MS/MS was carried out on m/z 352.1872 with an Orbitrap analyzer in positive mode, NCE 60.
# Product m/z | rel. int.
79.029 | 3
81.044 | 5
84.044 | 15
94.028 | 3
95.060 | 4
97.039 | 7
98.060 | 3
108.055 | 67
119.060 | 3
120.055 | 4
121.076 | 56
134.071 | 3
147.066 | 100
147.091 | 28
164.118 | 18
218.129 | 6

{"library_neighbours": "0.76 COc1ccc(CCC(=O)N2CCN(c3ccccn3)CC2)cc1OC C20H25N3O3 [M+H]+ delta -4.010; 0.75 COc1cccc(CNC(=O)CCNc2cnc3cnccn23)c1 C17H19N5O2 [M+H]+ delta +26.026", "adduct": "[M+H]+", "formula": "C18H21N7O", "fragments": "164.118 C9H14N3+; 147.091 C9H11N2+; 147.066 C7H7N4+; 121.076 C7H9N2+; 84.044 C4H6NO+", "smiles": "O=C(CCNc1cnc2cnccn12)N1CCN(c2ccccn2)CC1", "name": "3-({IMIDAZO[1,2-A]PYRAZIN-3-YL}AMINO)-1-[4-(PYRIDIN-2-YL)PIPERAZIN-1-YL]PROPAN-1-ONE"}
